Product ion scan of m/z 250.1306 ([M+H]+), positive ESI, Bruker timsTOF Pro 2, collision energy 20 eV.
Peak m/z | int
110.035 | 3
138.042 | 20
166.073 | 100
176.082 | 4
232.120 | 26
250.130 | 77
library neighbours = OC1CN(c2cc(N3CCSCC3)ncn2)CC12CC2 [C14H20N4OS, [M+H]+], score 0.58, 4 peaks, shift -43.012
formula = C11H15N5O2
neutral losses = H2O (water) to 232.120
rdbe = 7
smiles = CCn1nnc2c(=O)n(CC3(O)CCC3)cnc21
